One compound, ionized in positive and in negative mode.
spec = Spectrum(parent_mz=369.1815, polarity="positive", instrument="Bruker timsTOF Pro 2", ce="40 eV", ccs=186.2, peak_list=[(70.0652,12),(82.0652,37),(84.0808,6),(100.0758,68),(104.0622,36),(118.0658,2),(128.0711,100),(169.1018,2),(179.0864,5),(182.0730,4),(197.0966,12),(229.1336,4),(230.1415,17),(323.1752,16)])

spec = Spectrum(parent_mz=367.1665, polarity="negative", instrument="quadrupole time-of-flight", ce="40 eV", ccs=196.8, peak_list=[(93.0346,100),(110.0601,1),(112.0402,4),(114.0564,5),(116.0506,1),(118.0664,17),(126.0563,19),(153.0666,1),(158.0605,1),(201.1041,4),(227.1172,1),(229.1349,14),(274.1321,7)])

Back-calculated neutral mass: 368.1742 from 369.1815 as [M+H]+; 368.1738 from 367.1665 as [M-H]-.
FORMULA	C21H24N2O4
FRAGMENTS	from the [M-H]- precursor, 274.1321 C15H18N2O3-, 229.1349 C14H17N2O-, 126.0563 C6H8NO2-, 118.0664 C8H8N-, 93.0346 C6H5O-
SMILES	O=C(CN1CCCC1C(=O)O)NCc1ccc(COc2ccccc2)cc1
